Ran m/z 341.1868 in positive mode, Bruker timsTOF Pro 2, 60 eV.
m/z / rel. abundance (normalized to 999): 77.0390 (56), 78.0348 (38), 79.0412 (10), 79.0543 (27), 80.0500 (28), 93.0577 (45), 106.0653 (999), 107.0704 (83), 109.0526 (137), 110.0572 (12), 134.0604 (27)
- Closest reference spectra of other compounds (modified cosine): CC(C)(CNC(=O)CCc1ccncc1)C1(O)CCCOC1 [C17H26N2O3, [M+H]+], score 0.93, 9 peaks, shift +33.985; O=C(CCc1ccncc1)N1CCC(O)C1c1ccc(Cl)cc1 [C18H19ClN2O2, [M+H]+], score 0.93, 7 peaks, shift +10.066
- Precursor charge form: [M+H]+
- Elemental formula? C20H24N2O3
- Parent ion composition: C20H25N2O3+
- functional_groups: amide, benzene ring, pyridine
- Proposed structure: O=C(CCc1ccncc1)Nc1ccc(OCC2CCOCC2)cc1
